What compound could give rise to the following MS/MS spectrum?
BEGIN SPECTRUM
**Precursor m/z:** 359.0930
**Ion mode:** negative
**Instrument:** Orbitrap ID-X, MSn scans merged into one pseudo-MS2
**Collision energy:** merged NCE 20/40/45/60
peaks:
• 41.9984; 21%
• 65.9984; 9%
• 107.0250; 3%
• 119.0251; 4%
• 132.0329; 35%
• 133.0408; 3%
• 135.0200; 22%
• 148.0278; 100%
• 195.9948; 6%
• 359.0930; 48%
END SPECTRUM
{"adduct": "[M-H]-", "neutral_mass": "360.1005", "precursor_ion": "C15H15N6O3S-", "formula": "C15H16N6O3S", "rdbe": "11", "groups": "sulfonamide, benzene ring, piperazine, imidazole", "smiles": "O=c1[nH]c2ccc(S(=O)(=O)N3CCN(c4cccnn4)CC3)cc2[nH]1"}
